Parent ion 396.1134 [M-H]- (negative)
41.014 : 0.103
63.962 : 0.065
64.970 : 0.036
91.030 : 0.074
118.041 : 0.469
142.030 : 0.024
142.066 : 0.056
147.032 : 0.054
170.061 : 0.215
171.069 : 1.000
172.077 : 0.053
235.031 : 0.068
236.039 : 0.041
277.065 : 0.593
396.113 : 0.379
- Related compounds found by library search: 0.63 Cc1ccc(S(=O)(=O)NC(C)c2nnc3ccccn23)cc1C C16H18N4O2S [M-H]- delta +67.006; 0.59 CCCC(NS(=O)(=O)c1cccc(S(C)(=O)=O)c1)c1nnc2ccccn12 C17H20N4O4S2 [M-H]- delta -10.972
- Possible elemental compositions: C15H24FNO8S (0.0 ppm), C19H19N5O3S (-0.5 ppm), C14H23NO12 (-3.4 ppm), C17H26Cl2FNO4 (-4.1 ppm); 71 CHNOPSFCl formulas within 5 ppm
- Write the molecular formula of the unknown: C19H19N5O3S
- Elemental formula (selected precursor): C19H18N5O3S-
- What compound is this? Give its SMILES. CC(NS(=O)(=O)c1cc2c3c(c1)CC(=O)N3CCC2)c1nnc2ccccn12
- MS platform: Orbitrap ID-X, MSn scans merged into one pseudo-MS2
- CE: NCE 20/30/40/60 merged
